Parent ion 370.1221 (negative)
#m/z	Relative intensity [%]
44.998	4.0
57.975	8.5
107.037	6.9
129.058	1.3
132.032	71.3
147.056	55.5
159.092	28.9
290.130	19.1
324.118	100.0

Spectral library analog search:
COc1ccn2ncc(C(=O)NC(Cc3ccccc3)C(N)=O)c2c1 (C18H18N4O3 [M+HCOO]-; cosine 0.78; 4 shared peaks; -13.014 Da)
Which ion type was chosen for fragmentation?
[M+HCOO]-
Predicted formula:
C18H19N3OS
Determine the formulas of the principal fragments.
324.118 C18H18N3OS-; 159.092 C10H11N2-; 107.037 C6H5NO-; 57.975 CNS-
What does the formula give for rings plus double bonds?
11
Give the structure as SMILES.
COc1ccc(NC(=S)NCCc2c[nH]c3ccccc23)cc1
Instrument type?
Orbitrap ID-X
Which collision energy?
merged NCE 15/20/60
